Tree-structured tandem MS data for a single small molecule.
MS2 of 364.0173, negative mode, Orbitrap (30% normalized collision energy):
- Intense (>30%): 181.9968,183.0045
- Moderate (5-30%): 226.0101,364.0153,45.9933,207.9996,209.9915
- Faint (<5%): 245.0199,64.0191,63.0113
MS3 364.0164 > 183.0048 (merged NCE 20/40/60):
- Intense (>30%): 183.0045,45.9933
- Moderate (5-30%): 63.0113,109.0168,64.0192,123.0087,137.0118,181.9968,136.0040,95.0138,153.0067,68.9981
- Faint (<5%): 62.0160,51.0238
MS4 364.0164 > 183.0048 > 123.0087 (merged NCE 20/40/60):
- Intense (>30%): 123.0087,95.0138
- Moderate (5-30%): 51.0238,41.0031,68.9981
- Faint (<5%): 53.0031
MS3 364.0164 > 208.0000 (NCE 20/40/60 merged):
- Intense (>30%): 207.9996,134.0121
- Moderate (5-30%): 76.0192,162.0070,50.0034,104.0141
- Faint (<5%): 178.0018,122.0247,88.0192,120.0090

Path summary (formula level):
C12H6N5O9- -(C6H3N3O4)-> C6H3N2O5- -(N2O2)-> C6H3O3-
C12H6N5O9- -(C5H4N2O4)-> C7H2N3O5-
Selected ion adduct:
[M-H]-
Empirical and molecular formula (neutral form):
C12H7N5O9
What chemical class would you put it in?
Nitrophenols
Any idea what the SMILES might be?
O=C(NN=Cc1ccc([N+](=O)[O-])o1)c1cc([N+](=O)[O-])cc([N+](=O)[O-])c1O
What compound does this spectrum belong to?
Nifursol
